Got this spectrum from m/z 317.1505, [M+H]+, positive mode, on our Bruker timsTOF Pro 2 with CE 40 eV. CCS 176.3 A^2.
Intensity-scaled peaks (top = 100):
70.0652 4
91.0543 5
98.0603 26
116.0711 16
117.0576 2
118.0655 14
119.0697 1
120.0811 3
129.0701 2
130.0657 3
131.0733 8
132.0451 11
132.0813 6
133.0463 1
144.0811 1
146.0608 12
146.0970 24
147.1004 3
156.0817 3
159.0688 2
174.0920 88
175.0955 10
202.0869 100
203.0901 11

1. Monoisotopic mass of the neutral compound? 316.1423
2. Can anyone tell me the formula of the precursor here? C17H21N2O4+
3. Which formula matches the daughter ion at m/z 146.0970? C10H12N+
4. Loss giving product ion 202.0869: C5H9NO2
5. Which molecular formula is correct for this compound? C17H20N2O4
6. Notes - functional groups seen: carboxylic acid; amide; lactam; benzene ring; pyrrolidine
7. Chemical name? 1-[1-(4-methylphenyl)-2-oxopyrrolidine-3-carbonyl]pyrrolidine-3-carboxylic acid
8. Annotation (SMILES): Cc1ccc(N2CCC(C(=O)N3CCC(C(=O)O)C3)C2=O)cc1
